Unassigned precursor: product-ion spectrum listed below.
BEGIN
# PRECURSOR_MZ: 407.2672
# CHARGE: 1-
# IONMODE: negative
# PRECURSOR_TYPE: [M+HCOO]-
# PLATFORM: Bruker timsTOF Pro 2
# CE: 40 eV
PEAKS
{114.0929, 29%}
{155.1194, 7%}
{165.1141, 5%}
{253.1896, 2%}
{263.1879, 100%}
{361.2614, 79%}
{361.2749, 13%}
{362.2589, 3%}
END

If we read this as [M+HCOO]-, the neutral should be 407.2672 - 44.9982 = 362.2690 Da.
For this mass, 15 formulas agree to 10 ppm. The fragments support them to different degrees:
C20H34N4O2 +2.3 ppm, 100%
C19H38O6 +6.0 ppm, 77%
C13H31FN10O +6.5 ppm, 98%
Tied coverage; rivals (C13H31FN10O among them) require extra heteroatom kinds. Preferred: C20H34N4O2, +2.3 ppm, RDBE 6.
So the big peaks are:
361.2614 C20H33N4O2-, loss of formic acid from the adduct (CH2O2)
263.1879 C14H23N4O-, loss of C7H12O3
165.1141 C8H13N4-, loss of C13H22O4
155.1194 C8H15N2O-, loss of C13H20N2O3
114.0929 C6H12NO-, loss of C15H23N3O3
All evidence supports C20H34N4O2 with the connectivity Cn1cc(C2CN(C(=O)CC(C)(C)C)CC2NC(=O)CC(C)(C)C)cn1.
